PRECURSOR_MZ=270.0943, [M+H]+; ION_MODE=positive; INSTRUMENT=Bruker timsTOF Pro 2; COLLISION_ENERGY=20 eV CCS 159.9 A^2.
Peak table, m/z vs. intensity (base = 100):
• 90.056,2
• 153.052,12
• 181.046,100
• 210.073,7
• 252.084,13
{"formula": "C13H13F2NO3", "groups": "carboxylic acid, amide, benzene ring, aryl fluoride", "smiles": "O=C(O)CCNC(=O)C1CC1c1cc(F)ccc1F"}
